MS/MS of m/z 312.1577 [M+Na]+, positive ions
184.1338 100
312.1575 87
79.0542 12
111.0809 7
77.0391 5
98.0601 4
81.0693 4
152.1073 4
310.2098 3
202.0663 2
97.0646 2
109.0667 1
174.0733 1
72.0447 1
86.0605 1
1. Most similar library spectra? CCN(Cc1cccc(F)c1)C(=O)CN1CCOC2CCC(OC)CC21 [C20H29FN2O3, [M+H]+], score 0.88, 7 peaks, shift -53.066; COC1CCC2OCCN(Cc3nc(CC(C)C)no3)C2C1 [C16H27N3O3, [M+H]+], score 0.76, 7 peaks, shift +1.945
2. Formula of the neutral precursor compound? C17H23NO3
3. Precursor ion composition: C17H23NNaO3+
4. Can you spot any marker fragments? 77.0391 = phenyl
5. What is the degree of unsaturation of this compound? 7
6. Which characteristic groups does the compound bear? amide; alcohol; benzene ring
7. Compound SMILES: O=C(NCC(O)COCC1CC1)C1CC1c1ccccc1
8. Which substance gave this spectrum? N-[3-(cyclopropylmethoxy)-2-hydroxypropyl]-2-phenylcyclopropane-1-carboxamide
9. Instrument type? Bruker timsTOF Pro 2
10. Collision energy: 20/40/60 eV combined
11. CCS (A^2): 182.7
